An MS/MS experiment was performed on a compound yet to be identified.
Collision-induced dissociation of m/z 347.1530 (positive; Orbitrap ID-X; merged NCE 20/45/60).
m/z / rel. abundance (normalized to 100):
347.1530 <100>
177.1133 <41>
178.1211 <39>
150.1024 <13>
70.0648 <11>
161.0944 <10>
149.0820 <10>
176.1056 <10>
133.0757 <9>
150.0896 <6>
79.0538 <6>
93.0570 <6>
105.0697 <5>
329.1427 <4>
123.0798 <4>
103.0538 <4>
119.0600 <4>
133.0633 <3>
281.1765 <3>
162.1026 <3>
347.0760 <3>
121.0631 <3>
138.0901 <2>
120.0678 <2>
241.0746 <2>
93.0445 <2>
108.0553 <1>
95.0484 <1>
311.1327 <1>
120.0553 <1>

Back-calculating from [M+H]+, 347.1530 - 1.0073 yields a neutral mass of 346.1457 Da.
Formula: C17H22N4O2S, -1.8 ppm, RDBE 9 (one of 32 candidates at 5 ppm).
With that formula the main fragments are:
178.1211 C9H14N4+, loss of C8H9O2S
177.1133 C9H13N4+, loss of C8H10O2S
161.0944 C9H11N3+, loss of C8H12NO2S
150.1024 C8H12N3+, loss of C9H11NO2S
70.0648 C4H8N+, loss of C13H15N3O2S; pyrrolinium (proline/pyrrolidine immonium)
The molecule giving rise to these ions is CCc1ccc(S(=O)(=O)NCc2nccc(N3CCCC3)n2)cc1 (C17H22N4O2S).
